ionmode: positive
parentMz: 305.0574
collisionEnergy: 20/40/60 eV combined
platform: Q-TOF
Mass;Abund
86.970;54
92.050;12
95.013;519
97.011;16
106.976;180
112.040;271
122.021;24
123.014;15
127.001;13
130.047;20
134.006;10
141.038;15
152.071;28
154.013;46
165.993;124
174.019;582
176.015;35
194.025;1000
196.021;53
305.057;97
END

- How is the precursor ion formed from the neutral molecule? [M+H]+
- Uncharged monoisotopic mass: 304.0493
- Looking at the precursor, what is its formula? C12H12F3N2O2S+
- What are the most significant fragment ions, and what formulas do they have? 194.025 C7H7F3NS+, 174.019 C7H6F2NS+, 95.013 C5H3O2+
- m/z 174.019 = C7H6F2NS+
- Determine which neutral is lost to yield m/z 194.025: C5H5NO2
- Formula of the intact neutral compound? C12H11F3N2O2S
- Degree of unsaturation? 7
- Key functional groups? amide; furan; thiazole; trifluoromethyl
- Structure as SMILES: CCC(NC(=O)c1ccco1)c1nc(C(F)(F)F)cs1
